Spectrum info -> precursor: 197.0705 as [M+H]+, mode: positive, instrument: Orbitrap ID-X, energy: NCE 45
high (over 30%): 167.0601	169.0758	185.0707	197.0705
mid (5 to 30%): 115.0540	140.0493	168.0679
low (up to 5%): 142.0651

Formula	C12H8N2O
Class	Harmala alkaloids
Smiles	O=Cc1nccc2c1[nH]c1ccccc12
Name	9H-pyrido[3,4-b]indole-1-carbaldehyde
Reported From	Picrasma quassioides
